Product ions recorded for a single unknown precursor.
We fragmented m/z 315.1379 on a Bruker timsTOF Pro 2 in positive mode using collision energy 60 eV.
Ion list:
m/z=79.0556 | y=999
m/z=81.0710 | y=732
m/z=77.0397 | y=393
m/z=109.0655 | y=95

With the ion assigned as [M+H]+, the free molecule has mass 315.1379 - 1.0073 = 314.1306.
Mass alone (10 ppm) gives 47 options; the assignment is C14H22N2O4S, error +1.9 ppm, RDBE 5.
Peak-by-peak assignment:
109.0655 C7H9O+, loss of C7H14N2O3S
81.0710 C6H9+, loss of C8H14N2O4S
79.0556 C6H7+, loss of C8H16N2O4S
77.0397 C6H5+, loss of C8H18N2O4S
Q: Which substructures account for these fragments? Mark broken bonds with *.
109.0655 *C(=O)C#CC(C)(C)C
81.0710 *C#CC(C)(C)C
79.0556 *C#CC(C)(C)C
Identified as CNC(=O)CC1CS(=O)(=O)CCN1C(=O)C#CC(C)(C)C (molecular formula C14H22N2O4S).
